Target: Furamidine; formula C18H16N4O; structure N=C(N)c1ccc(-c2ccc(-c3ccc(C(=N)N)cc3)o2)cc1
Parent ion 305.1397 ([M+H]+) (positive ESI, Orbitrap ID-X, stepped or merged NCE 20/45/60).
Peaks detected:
43.0290 10
91.0541 13
107.0854 12
119.0854 16
135.0806 10
141.0215 43
169.0513 10
189.0697 10
199.0529 28
216.0813 20
271.0876 43
288.1145 64
305.1400 100
